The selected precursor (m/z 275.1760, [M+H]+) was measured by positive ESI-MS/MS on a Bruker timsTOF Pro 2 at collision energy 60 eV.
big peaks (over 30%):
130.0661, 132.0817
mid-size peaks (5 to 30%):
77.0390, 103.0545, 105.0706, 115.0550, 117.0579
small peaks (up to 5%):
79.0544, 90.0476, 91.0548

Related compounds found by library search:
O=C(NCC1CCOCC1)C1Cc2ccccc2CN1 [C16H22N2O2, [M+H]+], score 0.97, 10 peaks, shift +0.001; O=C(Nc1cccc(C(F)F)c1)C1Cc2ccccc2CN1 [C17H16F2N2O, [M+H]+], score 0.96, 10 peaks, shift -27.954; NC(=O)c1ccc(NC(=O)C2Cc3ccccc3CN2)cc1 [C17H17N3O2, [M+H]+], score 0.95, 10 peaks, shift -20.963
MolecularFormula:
C16H22N2O2
Major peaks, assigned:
132.0817 C9H10N+; 130.0661 C9H8N+; 117.0579 C8H7N+; 115.0550 C9H7+; 105.0706 C8H9+
Structure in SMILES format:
CN(C(=O)C1Cc2ccccc2CN1)C1CCOCC1
